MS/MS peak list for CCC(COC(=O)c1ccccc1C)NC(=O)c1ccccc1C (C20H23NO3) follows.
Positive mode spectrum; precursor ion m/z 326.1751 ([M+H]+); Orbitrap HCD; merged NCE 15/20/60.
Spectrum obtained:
strong, above 30% of base peak: 91.0539 [C7H7+],119.0488 [C8H7O+],190.1225 [C12H16NO+] | medium, 5-30%: 109.0645 [C7H9O+]
